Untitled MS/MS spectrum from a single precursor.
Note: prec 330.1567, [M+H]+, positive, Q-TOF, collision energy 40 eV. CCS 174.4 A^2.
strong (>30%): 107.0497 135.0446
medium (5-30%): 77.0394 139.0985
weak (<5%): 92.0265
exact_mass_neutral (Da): 329.1488. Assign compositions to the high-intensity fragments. 139.0985 C6H11N4+; 135.0446 C8H7O2+; 107.0497 C7H7O+. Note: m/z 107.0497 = C7H7O+. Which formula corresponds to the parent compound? C16H19N5O3. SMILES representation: COc1cccc(C(=O)NCC(=O)N2CCn3nc(C)nc3C2)c1. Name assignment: 3-methoxy-N-(2-{2-methyl-5H,6H,7H,8H-[1,2,4]triazolo[1,5-a]pyrazin-7-yl}-2-oxoethyl)benzamide.
